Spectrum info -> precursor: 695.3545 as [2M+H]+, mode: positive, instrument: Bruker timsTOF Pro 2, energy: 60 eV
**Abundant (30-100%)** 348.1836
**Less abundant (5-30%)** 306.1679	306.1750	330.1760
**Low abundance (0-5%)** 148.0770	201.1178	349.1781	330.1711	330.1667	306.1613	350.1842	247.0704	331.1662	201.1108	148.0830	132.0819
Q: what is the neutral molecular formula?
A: C20H21N5O
Q: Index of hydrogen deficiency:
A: 13
Q: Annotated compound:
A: N-[3-({3-phenyl-5H,6H,7H,8H-[1,2,4]triazolo[4,3-a]pyrazin-7-yl}methyl)phenyl]acetamide
Q: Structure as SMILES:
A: CC(=O)Nc1cccc(CN2CCn3c(nnc3-c3ccccc3)C2)c1
